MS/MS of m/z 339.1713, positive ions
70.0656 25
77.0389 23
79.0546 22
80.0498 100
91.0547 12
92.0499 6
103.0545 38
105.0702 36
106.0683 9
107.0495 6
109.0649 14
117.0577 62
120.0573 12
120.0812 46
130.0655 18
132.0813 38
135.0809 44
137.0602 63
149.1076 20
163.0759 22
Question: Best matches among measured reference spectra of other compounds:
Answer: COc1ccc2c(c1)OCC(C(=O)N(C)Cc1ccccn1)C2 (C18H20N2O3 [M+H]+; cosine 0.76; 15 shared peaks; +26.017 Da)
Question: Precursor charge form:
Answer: [M+H]+
Question: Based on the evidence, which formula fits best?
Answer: C20H22N2O3
Question: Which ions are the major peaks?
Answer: 137.0602 C8H9O2+; 135.0809 C9H11O+; 120.0812 C8H10N+; 117.0577 C8H7N+; 80.0498 C5H6N+
Question: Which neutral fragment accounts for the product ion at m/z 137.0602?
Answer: C12H14N2O
Question: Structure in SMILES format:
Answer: COc1ccc2c(c1)OCC(C(=O)N1CCCC1c1ccccn1)C2
Question: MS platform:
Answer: Bruker timsTOF Pro 2
Question: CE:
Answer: 60 eV
Question: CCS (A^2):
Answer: 174.7
